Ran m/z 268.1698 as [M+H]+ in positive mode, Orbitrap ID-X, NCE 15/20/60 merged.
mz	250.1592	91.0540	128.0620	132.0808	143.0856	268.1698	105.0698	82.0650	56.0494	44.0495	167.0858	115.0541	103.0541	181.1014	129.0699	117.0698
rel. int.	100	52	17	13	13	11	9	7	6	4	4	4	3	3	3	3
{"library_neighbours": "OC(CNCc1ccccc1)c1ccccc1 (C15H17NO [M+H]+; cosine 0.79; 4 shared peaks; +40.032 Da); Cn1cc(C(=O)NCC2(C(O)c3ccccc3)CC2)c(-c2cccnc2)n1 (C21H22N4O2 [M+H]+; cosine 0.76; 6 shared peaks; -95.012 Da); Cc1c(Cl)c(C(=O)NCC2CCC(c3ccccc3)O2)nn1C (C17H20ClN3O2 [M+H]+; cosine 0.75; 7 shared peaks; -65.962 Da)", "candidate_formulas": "C10H23ClFN5 (-0.3 ppm), C18H21NO (+0.8 ppm), C8H19F2N7O (+2.3 ppm), C10H25N3O3S (+3.2 ppm), C15H22FNO2 (-3.5 ppm)", "formula": "C18H21NO", "fragments": "250.1592 C18H20N+; 143.0856 C11H11+; 132.0808 C9H10N+; 128.0620 C10H8+; 91.0540 C7H7+", "class": "Diphenylmethanes", "name": "Azacyclonol", "smiles": "OC(c1ccccc1)(c1ccccc1)C1CCNCC1"}
